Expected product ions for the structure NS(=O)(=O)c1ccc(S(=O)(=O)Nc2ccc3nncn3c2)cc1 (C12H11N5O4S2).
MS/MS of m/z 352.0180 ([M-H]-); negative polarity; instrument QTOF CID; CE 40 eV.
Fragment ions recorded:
# intense (30-100%)
197.084
# moderate (5-30%)
119.037,133.052,142.066,170.072,181.064,208.076,209.082,261.046,272.038
# faint (0-5%)
77.966,132.045,167.062,169.076,182.071,183.067,288.055
